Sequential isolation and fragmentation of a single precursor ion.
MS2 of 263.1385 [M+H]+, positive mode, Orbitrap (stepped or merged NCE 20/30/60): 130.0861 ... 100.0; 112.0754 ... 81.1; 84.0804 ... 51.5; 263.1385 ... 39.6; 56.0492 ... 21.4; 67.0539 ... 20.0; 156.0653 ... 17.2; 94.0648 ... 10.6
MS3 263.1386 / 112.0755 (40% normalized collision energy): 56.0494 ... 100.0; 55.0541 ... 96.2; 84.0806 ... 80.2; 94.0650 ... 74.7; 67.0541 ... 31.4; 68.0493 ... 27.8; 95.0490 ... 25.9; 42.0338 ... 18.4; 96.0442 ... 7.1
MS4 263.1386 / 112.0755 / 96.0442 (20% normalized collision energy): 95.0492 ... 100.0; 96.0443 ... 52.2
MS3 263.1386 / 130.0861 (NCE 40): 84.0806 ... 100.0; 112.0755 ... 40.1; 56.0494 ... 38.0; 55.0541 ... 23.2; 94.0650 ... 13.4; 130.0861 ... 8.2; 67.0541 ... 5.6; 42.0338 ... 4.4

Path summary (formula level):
C14H19N2O3+, minus C8H9NO2 gives C6H10NO+, minus CH4 gives C5H6NO+
C14H19N2O3+, minus C8H7NO gives C6H12NO2+
Anyone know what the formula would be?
C14H18N2O3
Structure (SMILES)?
Cc1cccc(NC(=O)N2CCC(C(=O)O)CC2)c1
